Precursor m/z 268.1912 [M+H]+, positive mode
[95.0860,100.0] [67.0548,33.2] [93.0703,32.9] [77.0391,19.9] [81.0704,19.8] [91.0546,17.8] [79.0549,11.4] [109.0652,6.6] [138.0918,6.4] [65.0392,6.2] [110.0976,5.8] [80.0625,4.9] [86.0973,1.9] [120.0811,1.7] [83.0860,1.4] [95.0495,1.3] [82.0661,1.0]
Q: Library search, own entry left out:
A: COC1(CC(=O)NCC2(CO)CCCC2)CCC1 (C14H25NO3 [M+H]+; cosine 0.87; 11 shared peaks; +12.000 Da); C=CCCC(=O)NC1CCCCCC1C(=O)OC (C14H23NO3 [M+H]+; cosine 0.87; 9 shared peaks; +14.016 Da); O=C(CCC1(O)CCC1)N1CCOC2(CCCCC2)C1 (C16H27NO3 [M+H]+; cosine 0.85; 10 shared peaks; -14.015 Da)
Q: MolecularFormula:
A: C15H25NO3
Q: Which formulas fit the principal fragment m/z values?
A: 109.0652 C7H9O+, 95.0860 C7H11+, 93.0703 C7H9+, 91.0546 C7H7+, 81.0704 C6H9+, 79.0549 C6H7+, 77.0391 C6H5+, 67.0548 C5H7+
Q: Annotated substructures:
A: carboxylic acid, amide, pyrrolidine
Q: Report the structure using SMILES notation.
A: CCC(CC)(CC(=O)N1CCC2CCCC21)C(=O)O
Q: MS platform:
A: Bruker timsTOF Pro 2
Q: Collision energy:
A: 60 eV
Q: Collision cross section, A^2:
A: 161.5
